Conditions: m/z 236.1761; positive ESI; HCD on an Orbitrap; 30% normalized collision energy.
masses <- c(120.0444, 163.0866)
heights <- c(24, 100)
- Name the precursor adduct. [M+H]+
- What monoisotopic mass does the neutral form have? 235.1685
- Formulas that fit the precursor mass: C13H21N3O (+1.5 ppm), C10H22FN3O2 (-3.3 ppm)
- Candidate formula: C13H21N3O
- So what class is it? Benzene and substituted derivatives / Benzoic acids and derivatives
- Propose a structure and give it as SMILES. C(C)N(CC)CCNC(=O)c1ccc(N)cc1
- Known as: Procainamide
